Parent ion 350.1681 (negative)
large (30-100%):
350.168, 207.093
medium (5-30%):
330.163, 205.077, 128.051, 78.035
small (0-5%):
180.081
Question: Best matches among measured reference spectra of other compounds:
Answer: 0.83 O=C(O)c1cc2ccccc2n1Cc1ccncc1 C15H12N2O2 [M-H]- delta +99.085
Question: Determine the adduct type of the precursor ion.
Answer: [M-H]-
Question: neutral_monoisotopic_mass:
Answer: 351.1747
Question: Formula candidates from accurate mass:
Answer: C13H24ClF2N7 (+1.1 ppm), C21H22FN3O (+2.0 ppm), C15H24F3N3O3 (-4.6 ppm); 41 CHNOPSFCl formulas within 10 ppm
Question: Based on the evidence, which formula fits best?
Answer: C21H22FN3O
Question: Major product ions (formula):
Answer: 330.163 C21H20N3O-, 207.093 C14H11N2-, 78.035 C5H4N-
Question: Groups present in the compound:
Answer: amide; benzene ring; pyridine; indole
Question: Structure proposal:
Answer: c1cc(Cn2c(C(=O)NCCC3(F)CCC3)cc3ccccc32)ccn1
Question: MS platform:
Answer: Bruker timsTOF Pro 2
Question: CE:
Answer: stepped 20/40/60 eV
Question: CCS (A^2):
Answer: 188.3
